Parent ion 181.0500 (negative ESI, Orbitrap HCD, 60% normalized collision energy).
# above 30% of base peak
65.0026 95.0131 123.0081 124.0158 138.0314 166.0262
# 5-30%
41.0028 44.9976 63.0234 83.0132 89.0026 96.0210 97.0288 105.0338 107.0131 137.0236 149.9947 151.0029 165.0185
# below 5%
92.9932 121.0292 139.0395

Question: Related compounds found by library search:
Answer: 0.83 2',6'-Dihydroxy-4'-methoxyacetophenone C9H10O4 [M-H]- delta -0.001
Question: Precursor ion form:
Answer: [M-H]-
Question: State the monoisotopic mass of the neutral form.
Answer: 182.0579
Question: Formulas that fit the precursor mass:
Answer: C7H12F2OS (-2.3 ppm), C9H10O4 (-3.5 ppm), C10H11FS (+4.0 ppm); 4 CHNOPSFCl formulas within 5 ppm
Question: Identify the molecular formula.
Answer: C9H10O4
Question: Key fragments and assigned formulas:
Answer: 166.0262 C8H6O4-; 138.0314 C7H6O3-; 124.0158 C6H4O3-; 123.0081 C6H3O3-; 95.0131 C5H3O2-
Question: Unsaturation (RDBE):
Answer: 5
Question: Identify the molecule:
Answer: 1-(2,4-Dihydroxy-6-methoxyphenyl)ethan-1-one
Question: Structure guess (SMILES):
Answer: COc1cc(O)cc(O)c1C(C)=O
